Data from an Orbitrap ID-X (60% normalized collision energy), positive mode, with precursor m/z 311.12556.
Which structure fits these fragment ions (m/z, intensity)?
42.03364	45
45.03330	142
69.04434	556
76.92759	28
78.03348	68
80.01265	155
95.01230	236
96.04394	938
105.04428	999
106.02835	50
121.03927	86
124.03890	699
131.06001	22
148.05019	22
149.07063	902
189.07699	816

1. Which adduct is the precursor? [M+H]+
2. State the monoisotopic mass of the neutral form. 310.1178
3. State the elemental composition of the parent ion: C15H15N6O2+
4. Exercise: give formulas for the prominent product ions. 189.07699 C9H9N4O+; 149.07063 C8H9N2O+; 121.03927 C6H5N2O+; 106.02835 C6H4NO+; 105.04428 C6H5N2+; 80.01265 C4H2NO+; 78.03348 C5H4N+; 69.04434 C3H5N2+
5. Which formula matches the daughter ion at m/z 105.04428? C6H5N2+
6. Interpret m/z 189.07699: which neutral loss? C6H6N2O
7. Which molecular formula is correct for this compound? C15H14N6O2
8. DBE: 12
9. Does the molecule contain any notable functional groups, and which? amide; pyridine; pyrazole
10. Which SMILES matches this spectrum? O=C(NCCn1nc(-n2cccn2)ccc1=O)c1ccccn1
